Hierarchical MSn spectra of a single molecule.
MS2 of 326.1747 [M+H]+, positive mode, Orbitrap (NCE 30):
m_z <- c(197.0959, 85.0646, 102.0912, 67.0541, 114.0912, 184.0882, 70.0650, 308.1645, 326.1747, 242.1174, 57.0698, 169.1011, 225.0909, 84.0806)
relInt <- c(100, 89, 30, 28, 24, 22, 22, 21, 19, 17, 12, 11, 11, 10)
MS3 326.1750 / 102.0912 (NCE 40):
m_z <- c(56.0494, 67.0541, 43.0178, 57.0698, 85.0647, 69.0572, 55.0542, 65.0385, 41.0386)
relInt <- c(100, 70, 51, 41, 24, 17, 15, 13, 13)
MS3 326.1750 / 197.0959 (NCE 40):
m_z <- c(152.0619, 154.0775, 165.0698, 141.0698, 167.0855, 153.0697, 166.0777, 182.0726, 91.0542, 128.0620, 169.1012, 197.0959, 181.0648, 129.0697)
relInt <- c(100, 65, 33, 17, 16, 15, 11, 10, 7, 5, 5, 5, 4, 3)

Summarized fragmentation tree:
C20H24NO3+, minus C15H12O2 gives C5H12NO+
C20H24NO3+, minus C6H11NO2 gives C14H13O+
Q: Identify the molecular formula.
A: C20H23NO3
Q: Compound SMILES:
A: Cc1ccc(-c2ccc(OCC(=O)NCC3CCCO3)cc2)cc1
Q: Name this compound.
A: 2-[4-(4-methylphenyl)phenoxy]-N-(oxolan-2-ylmethyl)acetamide
